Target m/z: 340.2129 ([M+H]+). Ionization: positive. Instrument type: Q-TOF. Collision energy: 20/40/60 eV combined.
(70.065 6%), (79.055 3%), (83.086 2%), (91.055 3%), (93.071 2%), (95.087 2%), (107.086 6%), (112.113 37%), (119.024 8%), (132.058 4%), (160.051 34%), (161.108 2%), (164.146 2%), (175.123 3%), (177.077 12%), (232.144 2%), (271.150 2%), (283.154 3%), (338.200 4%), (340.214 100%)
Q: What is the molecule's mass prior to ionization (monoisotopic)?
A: 339.2059
Q: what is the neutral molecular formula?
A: C19H25N5O
Q: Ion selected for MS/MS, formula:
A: C19H26N5O+
Q: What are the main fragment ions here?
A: 177.077 C8H9N4O+; 160.051 C8H6N3O+; 112.113 C7H14N+; 107.086 C8H11+; 70.065 C4H8N+
Q: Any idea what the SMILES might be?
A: n12cc(C(=O)NC3C4CCCC3CN(C3CC3)C4)ccc1nnc2C
